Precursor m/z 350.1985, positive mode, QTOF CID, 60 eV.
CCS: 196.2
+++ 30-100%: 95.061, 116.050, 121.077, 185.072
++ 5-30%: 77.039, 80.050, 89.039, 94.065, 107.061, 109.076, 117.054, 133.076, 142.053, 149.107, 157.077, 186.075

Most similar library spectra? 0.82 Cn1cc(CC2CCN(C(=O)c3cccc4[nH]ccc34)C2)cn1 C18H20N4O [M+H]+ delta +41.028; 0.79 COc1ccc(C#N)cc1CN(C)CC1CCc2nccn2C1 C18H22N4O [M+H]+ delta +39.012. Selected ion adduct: [M+H]+. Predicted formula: C20H23N5O. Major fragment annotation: 185.072 C11H9N2O+; 116.050 C8H6N+; 95.061 C5H7N2+. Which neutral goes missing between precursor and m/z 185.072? C9H15N3. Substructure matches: amide, benzene ring, piperidine, pyrazole. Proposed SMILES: Cn1nc(-c2ccccc2)cc1C(=O)N1CCC(c2ccnn2C)CC1.
